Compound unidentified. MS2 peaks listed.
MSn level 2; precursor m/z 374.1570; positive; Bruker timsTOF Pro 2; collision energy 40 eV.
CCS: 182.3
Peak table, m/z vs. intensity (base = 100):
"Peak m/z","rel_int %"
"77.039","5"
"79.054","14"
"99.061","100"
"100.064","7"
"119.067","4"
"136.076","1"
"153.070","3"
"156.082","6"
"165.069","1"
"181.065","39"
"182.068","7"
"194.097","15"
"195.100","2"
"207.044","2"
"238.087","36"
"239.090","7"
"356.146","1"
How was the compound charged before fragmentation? [M+H]+
Best-fit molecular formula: C21H21F2NO3
Structural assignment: CN(C(=O)c1ccccc1-c1ccccc1C(=O)O)C1CCC(F)(F)CC1
Give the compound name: 2'-[(4,4-difluorocyclohexyl)(methyl)carbamoyl]-[1,1'-biphenyl]-2-carboxylic acid
